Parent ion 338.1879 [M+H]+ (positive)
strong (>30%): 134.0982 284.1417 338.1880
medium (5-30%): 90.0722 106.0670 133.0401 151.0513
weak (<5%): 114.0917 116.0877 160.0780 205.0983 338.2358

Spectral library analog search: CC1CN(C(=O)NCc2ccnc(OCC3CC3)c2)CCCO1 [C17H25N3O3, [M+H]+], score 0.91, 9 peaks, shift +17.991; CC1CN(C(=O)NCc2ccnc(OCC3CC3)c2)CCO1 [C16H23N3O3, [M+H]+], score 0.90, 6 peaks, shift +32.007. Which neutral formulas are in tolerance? C17H24FN3O3 (+1.3 ppm), C12H28ClN7S (-2.7 ppm), C10H21F2N9O2 (+5.9 ppm), C15H21F2N7 (-6.0 ppm); 28 CHNOPSFCl formulas within 10 ppm. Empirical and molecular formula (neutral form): C17H24FN3O3. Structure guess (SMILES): O=C(NCc1ccnc(OC2CCC2)c1)N1CCCOC(CF)C1. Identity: N-[(2-cyclobutoxypyridin-4-yl)methyl]-2-(fluoromethyl)-1,4-oxazepane-4-carboxamide. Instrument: Bruker timsTOF Pro 2. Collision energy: stepped 20/40/60 eV. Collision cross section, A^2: 174.9.
